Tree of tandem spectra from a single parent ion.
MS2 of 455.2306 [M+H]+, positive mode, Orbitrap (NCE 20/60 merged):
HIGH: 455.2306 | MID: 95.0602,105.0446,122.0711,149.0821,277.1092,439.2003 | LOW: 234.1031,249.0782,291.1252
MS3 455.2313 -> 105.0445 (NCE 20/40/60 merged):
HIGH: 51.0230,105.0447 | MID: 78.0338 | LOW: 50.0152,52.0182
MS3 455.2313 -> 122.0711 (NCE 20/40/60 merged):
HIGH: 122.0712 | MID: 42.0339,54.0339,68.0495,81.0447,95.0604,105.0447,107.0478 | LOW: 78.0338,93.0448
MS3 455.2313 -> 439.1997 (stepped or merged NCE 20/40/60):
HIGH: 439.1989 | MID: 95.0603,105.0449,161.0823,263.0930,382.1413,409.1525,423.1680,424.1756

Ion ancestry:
C25H27N8O+ -(CH4)-> C24H23N8O+
1. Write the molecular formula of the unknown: C25H26N8O
2. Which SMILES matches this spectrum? CCc1cc(C(N)=O)ccc1-n1nc(C(C)C)c2c(-n3cnc(-c4cnn(C)c4)c3)ccnc21
